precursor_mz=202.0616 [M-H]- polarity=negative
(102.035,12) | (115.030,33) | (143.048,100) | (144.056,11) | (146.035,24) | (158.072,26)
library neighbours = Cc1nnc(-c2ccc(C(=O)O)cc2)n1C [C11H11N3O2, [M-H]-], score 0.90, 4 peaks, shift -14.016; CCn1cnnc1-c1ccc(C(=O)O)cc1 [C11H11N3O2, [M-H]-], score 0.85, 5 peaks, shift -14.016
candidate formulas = C7H13ClF3N (+0.1 ppm), C5H10ClN7 (+1.3 ppm), C10H9N3O2 (-3.0 ppm), C5H9F4N3O (+3.5 ppm)
formula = C10H9N3O2
precursor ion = C10H8N3O2-
smiles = Cn1ncnc1-c1ccc(C(=O)O)cc1
instrument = Orbitrap ID-X
collision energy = 60% (normalized)
